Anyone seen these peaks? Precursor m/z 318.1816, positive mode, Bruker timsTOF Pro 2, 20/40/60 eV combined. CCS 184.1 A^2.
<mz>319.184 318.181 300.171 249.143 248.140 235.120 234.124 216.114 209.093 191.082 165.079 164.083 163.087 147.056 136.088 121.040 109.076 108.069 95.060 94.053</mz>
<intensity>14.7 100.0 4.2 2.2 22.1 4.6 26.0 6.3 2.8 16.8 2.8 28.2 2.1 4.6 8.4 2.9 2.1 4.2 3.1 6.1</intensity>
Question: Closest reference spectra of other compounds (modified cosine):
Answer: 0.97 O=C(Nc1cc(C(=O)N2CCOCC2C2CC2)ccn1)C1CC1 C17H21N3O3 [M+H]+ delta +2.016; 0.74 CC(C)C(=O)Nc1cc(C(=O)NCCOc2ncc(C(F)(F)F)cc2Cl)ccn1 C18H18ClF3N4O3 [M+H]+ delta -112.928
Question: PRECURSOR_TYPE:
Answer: [M+H]+
Question: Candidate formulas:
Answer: C17H23N3O3 (+1.2 ppm), C14H24FN3O4 (-2.4 ppm), C12H24ClN7O (+3.9 ppm), C12H23F4N3O2 (+5.3 ppm); 22 CHNOPSFCl formulas within 10 ppm
Question: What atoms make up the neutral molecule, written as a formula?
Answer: C17H23N3O3
Question: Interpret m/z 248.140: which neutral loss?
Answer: C4H6O
Question: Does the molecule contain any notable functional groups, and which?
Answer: amide; pyridine; morpholine
Question: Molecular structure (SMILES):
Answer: CC(C)C(=O)Nc1cc(C(=O)N2CCOCC2C2CC2)ccn1
